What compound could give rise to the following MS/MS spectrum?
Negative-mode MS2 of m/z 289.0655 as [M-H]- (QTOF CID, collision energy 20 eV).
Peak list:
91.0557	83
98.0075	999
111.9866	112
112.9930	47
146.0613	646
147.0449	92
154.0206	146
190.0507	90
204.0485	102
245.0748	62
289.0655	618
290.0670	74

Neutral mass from [M-H]-: 289.0655 + 1.0073 = 290.0728 Da.
Accurate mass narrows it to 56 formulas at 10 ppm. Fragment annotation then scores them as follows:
C14H14N2O3S +0.9 ppm, 97%
C11H15FN2O4S -3.0 ppm, 97%
C8H15N6O2PS +4.5 ppm, 97%
Tied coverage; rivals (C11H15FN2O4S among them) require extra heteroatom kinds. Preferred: C14H14N2O3S, +0.9 ppm, RDBE 9.
Diagnostic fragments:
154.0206 C6H6N2OS-, loss of C8H7O2
147.0449 C9H7O2-, loss of C5H6N2OS
146.0613 C9H8NO-, loss of C5H5NO2S
111.9866 C4H2NOS-, loss of C10H11NO2
98.0075 C4H4NS-, loss of C10H9NO3
Substructure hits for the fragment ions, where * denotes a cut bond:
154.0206 *C(*)NC(=O)c1cnc(C)s1
147.0449 *C(Cc1ccccc1)C(=O)O
111.9866 *C(=O)c1cnc(*)s1
98.0075 *c1cnc(C)s1
Identified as c1ccccc1CC(NC(=O)c1cnc(C)s1)C(=O)O (molecular formula C14H14N2O3S).
